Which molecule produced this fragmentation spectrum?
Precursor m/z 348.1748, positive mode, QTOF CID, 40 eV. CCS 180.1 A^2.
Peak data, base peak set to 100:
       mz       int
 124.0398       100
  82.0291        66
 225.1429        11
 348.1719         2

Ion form [M+H]+; neutral M computed as 348.1748 - 1.0073 = 347.1675.
Elemental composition C18H25N3O2S (+2.2 ppm, RDBE 8), picked from 51 formulas within 10 ppm.
Formulas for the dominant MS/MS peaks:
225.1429 C12H21N2S+, loss of C6H5NO2
124.0398 C6H6NO2+, loss of C12H20N2S
82.0291 C4H4NO+, loss of C14H22N2OS
Give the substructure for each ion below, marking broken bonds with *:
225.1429 *N1CCC(c2nc(C(C)(C)C)cs2)CC1
124.0398 *C(=O)c1c(C)noc1C
What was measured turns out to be c1(C2CCN(C(=O)c3c(C)noc3C)CC2)nc(C(C)(C)C)cs1, i.e. C18H25N3O2S.
